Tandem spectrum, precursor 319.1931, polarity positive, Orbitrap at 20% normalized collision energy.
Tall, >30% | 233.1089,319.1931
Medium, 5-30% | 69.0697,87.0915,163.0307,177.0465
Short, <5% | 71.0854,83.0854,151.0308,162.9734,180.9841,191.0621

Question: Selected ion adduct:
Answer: [M+H]+
Question: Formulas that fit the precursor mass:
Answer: C17H23FN4O (+0.7 ppm), C19H27ClN2 (-1.4 ppm), C17H31FS2 (+2.2 ppm); 10 CHNOPSFCl formulas within 5 ppm
Question: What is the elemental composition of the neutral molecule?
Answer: C19H27ClN2
Question: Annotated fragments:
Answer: 233.1089 C15H18Cl+, 177.0465 C11H10Cl+, 87.0915 C4H11N2+
Question: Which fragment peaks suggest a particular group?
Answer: 69.0697 = prenyl cation
Question: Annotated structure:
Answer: C1CNCCN1CC1=C(c2ccc(Cl)cc2)CC(C)(C)CC1
